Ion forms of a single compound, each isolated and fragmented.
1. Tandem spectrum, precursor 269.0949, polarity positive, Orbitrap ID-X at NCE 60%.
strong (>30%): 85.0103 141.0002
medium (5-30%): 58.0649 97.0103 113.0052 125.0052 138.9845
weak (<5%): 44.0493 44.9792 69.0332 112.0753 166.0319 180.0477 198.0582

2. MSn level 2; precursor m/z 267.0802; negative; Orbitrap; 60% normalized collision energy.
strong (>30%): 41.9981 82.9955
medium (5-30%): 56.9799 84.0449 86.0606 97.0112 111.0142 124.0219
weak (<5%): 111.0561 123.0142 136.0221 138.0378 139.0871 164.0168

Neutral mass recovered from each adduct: 268.0876 from 269.0949 as [M+H]+; 268.0875 from 267.0802 as [M-H]-.
- Which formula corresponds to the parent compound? C12H16N2O3S
- What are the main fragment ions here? from the [M+H]+ precursor, 141.0002 C6H5O2S+, 138.9845 C6H3O2S+, 97.0103 C5H5S+, 85.0103 C4H5S+, 58.0649 C3H8N+
- Tentative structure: CC1(C)C(=O)NCCN1Cc1ccsc1C(=O)O
